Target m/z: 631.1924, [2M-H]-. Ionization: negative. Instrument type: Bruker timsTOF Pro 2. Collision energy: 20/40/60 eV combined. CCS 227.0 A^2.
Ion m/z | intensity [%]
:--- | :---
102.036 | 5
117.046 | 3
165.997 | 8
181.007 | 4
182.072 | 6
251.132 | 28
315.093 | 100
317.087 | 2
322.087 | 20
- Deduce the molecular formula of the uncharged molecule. C15H16N4O2S
- Identify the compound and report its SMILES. N#Cc1ccccc1S(=O)(=O)N1CCCC(c2ccn[nH]2)C1
